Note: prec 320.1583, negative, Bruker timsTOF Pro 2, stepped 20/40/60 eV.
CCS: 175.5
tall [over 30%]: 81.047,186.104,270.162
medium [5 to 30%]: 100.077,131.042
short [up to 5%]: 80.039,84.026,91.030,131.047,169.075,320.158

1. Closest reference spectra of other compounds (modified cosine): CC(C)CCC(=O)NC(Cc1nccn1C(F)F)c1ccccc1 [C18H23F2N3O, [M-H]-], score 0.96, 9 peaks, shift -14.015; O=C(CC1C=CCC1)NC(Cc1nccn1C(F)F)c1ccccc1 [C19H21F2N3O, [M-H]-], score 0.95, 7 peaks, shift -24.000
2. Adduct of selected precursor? [M-H]-
3. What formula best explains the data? C17H21F2N3O
4. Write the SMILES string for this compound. CCCCC(=O)NC(Cc1nccn1C(F)F)c1ccccc1
